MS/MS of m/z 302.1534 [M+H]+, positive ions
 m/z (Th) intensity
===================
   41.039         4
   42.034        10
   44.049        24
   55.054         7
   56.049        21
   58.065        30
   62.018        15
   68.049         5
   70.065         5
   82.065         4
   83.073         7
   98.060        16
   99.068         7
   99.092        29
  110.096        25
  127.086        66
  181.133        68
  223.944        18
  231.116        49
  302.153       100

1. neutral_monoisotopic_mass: 301.1460
2. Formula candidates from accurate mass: C13H23N3O3S (+0.4 ppm), C16H19F4N (+2.5 ppm), C14H16FN7 (+3.3 ppm); 14 CHNOPSFCl formulas within 5 ppm
3. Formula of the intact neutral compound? C13H23N3O3S
4. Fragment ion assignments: 231.116 C10H19N2O2S+; 181.133 C10H17N2O+; 127.086 C6H11N2O+
5. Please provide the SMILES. CN1CCC(N2CCC(NS(=O)(=O)C3CC3)CC2)C1=O
6. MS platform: Orbitrap ID-X, MSn scans merged into one pseudo-MS2
7. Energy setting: merged NCE 20/30/40/60
